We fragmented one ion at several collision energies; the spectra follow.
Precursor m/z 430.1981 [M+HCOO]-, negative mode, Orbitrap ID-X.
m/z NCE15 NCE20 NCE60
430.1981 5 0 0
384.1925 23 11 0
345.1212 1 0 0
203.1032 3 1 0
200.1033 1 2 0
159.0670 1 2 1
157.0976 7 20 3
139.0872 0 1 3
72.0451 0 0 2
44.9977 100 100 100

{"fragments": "384.1925 C21H26N3O4-; 157.0976 C7H13N2O2-", "formula": "C21H27N3O4", "smiles": "CNC(=O)CC1CN(C(=O)NCCc2ccc(OC)c3ccccc23)CC1O"}
